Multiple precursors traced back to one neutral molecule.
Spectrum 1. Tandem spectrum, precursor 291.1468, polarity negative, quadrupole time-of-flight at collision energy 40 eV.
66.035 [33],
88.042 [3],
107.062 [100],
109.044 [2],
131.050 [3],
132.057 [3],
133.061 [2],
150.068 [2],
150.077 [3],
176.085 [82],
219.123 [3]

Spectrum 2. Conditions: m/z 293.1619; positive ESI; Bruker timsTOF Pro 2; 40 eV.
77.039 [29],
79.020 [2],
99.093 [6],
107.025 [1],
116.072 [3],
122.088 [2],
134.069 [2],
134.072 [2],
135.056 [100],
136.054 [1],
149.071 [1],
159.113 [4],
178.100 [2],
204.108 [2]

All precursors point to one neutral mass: 292.1541 from 291.1468 as [M-H]-; 292.1546 from 293.1619 as [M+H]+.
Top-ranked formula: C14H20N4O3
Base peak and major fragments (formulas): from the [M-H]- precursor, 176.085 C9H10N3O-, 132.057 C7H6N3-, 107.062 C6H7N2-, 88.042 C3H6NO2-, 66.035 C4H4N-
Predicted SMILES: COCC(=O)N1CCN(C(=O)c2cc(C3CC3)[nH]n2)CC1
